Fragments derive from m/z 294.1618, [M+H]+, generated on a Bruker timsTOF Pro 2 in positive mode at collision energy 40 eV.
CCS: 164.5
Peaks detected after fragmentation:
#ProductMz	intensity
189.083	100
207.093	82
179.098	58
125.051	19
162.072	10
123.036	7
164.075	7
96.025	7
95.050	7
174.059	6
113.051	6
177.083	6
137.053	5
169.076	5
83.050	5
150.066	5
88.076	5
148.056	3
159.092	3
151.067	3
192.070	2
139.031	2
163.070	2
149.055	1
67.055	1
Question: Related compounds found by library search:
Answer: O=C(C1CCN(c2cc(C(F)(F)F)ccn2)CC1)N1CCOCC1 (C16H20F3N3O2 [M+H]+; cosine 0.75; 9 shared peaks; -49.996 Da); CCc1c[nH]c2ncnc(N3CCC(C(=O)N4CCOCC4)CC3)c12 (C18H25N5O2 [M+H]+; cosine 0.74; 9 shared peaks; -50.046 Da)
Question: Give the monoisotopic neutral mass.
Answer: 293.1540
Question: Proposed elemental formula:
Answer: C15H20FN3O2
Question: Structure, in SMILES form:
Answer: CC1CN(c2ncccc2F)CC1C(=O)N1CCOCC1
